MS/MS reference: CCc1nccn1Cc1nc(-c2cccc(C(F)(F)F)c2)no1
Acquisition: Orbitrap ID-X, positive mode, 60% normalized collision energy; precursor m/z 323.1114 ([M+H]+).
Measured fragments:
strong (>30%): 109.0756 [C6H9N2+]
medium (5-30%): 81.0443 [C4H5N2+] 110.0834 [C6H10N2+] 137.0706 145.0256 [C7H4F3+] 199.0477 [C9H6F3N2+]
weak (<5%): 69.0443 [C3H5N2+] 82.0647 95.0600 [C5H7N2+] 97.0756 [C5H9N2+] 133.0757 [C8H9N2+] 173.0321
